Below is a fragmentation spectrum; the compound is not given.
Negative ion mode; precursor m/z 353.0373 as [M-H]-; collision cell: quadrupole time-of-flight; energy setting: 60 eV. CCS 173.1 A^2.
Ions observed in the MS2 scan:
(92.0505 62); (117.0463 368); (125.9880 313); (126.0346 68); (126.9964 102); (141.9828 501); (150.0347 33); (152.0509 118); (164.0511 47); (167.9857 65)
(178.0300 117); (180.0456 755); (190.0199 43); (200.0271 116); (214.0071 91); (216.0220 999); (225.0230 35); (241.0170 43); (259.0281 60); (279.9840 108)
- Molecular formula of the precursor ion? C15H14ClN2O4S-
- Which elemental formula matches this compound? C15H15ClN2O4S
- Which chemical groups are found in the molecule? amide, aniline nitrogen, sulfonamide, benzene ring, aryl chloride
- Inferred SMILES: CCOc1ccc(Cl)cc1S(=O)(=O)Nc1ccccc1C(N)=O
